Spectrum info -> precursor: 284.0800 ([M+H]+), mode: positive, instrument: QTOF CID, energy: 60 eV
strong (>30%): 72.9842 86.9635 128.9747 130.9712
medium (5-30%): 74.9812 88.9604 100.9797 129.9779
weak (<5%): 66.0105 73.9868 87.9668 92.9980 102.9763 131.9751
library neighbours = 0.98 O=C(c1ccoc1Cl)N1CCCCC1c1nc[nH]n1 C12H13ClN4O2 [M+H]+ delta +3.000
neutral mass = 283.0724
formula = C12H14ClN3O3
smiles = CN1C(=O)NC2CN(C(=O)c3ccoc3Cl)CCC21
